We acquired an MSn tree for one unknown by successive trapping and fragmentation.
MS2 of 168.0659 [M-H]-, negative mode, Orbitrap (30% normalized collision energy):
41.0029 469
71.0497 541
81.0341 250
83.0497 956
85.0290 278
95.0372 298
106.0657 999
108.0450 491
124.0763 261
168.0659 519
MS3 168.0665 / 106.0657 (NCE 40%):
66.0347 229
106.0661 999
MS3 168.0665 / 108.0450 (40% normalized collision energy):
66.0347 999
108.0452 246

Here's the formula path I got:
C8H10NO3-, minus CH2O3 gives C7H8N-
C8H10NO3-, minus C2H4O2 gives C6H6NO-
Question: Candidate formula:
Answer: C8H11NO3
Question: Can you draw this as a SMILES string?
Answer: Cc1noc(C)c1CCC(=O)O
